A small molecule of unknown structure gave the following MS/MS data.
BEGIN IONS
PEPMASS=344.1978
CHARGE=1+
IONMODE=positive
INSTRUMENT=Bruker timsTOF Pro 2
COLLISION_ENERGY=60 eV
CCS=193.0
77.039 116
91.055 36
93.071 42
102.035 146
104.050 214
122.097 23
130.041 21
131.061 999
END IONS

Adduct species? [M+H]+
Main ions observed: 131.061 C8H7N2+, 104.050 C7H6N+, 102.035 C7H4N+
Which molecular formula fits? C19H25N3O3
Hydrogen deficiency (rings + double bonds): 9
Groups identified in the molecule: amide; alcohol; aniline nitrogen; nitrile; benzene ring; piperidine
What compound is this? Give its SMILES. C1C(O)C2(CCN(C(=O)CNc3ccc(C#N)cc3)CC2)C1OCC
